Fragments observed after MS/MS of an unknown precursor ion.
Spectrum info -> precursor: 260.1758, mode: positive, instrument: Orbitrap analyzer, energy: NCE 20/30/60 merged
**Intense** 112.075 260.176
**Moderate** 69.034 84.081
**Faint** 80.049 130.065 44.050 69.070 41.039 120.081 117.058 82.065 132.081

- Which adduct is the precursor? [M+H]+
- Write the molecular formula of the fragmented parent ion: C15H22N3O+
- The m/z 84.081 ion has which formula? C5H10N+
- Neutral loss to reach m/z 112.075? C9H12N2
- Molecular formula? C15H21N3O
- In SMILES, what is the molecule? O=C1CCCN1CCN1CCCC1c1cccnc1
- Give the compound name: 1-{2-[2-(pyridin-3-yl)pyrrolidin-1-yl]ethyl}pyrrolidin-2-one
